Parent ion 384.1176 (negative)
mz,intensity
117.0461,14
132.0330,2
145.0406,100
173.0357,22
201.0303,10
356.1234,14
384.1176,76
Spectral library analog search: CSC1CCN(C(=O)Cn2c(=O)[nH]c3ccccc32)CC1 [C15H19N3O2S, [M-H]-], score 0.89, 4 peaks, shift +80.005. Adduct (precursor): [M-H]-. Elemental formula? C17H18F3N3O4. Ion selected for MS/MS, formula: C17H17F3N3O4-. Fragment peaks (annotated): 356.1234 C16H17F3N3O3-; 201.0303 C10H5N2O3-; 173.0357 C9H5N2O2-; 145.0406 C8H5N2O-; 117.0461 C7H5N2-. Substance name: 1-{2-[2-methyl-6-(2,2,2-trifluoroethyl)morpholin-4-yl]-2-oxoethyl}-1,2,3,4-tetrahydroquinoxaline-2,3-dione. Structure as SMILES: CC1CN(C(=O)Cn2c(=O)c(=O)[nH]c3ccccc32)CC(CC(F)(F)F)O1. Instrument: Bruker timsTOF Pro 2. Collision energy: stepped 20/40/60 eV. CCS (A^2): 179.3.
